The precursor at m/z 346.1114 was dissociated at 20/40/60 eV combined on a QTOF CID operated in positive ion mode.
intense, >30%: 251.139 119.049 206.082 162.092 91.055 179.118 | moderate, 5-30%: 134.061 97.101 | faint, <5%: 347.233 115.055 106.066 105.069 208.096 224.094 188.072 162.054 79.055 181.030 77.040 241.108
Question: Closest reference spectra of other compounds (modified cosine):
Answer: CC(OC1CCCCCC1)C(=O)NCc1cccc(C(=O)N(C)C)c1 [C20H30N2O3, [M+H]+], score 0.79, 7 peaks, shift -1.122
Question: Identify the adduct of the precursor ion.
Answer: [M+H]+
Question: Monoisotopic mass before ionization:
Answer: 345.1035
Question: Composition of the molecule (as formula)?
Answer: C18H19NO4S
Question: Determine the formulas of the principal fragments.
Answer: 134.061 C8H8NO+, 119.049 C8H7O+, 91.055 C7H7+
Question: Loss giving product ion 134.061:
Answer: C10H12O3S
Question: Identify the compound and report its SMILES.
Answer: O=C(O)C(CNS(=O)(=O)c1ccc(C2CC2)cc1)c1ccccc1
